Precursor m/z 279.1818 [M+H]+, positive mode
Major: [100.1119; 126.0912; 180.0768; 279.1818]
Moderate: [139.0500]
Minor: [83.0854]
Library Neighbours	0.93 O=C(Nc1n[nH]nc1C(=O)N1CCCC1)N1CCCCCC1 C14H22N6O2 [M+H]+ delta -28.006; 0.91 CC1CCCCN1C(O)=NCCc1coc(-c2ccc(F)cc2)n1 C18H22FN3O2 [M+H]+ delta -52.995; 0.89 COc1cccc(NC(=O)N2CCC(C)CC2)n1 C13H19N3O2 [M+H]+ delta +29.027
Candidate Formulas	C14H22N4O2 (+0.9 ppm), C14H30OS2 (+2.6 ppm), C11H23FN4O3 (-3.2 ppm), C9H23ClN8 (+4.0 ppm)
Formula	C14H22N4O2
Groups	urea
Smiles	Cc1nnc(C2CC(NC(=O)N3CCCCCC3)C2)o1
Instrument	Orbitrap ID-X
Collision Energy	20% (normalized)
